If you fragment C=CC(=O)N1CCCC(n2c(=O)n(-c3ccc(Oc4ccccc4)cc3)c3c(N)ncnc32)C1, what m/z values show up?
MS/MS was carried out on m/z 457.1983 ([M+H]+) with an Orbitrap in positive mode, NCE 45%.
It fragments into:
55.0176; 4 | 84.0441; 2 | 84.0804; 70 | 138.0910; 100 | 150.0408; 2 | 227.0803; 2 | 320.1146; 19
